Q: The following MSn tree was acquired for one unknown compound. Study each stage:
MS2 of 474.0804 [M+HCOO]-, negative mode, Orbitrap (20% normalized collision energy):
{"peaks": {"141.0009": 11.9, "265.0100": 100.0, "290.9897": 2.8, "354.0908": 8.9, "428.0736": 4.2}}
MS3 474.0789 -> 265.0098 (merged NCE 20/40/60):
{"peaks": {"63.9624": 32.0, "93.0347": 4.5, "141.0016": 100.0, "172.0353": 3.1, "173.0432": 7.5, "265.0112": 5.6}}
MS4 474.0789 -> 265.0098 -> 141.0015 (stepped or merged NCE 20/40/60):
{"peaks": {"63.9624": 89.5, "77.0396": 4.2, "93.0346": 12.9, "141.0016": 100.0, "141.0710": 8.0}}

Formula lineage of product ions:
C21H20N3O6S2- -(C10H11NO4)-> C11H9N2O2S2- -(C5H4N2S)-> C6H5O2S-
Question: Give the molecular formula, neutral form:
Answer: C20H19N3O4S2
Question: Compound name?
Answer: 2-{[6-(BENZENESULFONYL)PYRIDAZIN-3-YL]SULFANYL}-N-(4-ETHOXYPHENYL)ACETAMIDE
Question: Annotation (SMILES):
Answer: CCOc1ccc(NC(=O)CSc2ccc(S(=O)(=O)c3ccccc3)nn2)cc1
